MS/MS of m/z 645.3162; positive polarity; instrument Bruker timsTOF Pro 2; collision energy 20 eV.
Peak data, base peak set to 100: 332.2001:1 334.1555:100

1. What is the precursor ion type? [2M+Na]+
2. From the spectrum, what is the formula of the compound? C15H22FN3O3
3. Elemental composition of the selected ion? C30H44F2N6NaO6+
